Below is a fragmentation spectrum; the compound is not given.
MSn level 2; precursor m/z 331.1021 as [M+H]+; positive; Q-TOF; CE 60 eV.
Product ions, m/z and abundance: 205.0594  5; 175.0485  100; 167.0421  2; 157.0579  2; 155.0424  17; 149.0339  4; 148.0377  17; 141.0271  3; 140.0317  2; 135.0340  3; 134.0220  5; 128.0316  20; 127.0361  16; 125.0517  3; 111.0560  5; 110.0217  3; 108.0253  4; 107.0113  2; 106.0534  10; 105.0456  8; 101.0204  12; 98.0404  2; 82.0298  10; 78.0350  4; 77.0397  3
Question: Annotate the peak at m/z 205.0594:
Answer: C8H8F3N2O+
Question: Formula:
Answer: C13H13F3N4O3
Question: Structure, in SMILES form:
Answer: CN(C(=O)Cn1nc(C(F)(F)F)c2c1CCOC2)c1ccon1
